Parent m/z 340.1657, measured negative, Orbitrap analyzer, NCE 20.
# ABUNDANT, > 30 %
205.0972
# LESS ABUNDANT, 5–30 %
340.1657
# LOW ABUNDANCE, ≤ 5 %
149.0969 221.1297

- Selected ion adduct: [M-H]-
- Formulas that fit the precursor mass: C15H27F3NO2P (-0.5 ppm), C11H27N5O5S (-0.9 ppm), C19H23N3O3 (-2.8 ppm), C17H22F3N3O (+4.3 ppm), C12H23N9OS (-4.8 ppm); 19 CHNOPSFCl formulas within 5 ppm
- Formula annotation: C19H23N3O3
- Main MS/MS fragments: 205.0972 C11H13N2O2-
- Single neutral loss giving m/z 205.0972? C8H9NO
- What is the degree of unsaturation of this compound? 10
- SMILES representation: CC(=O)c1cccc(NC(=O)Cn2c(C)nc(C(C)(C)C)cc2=O)c1
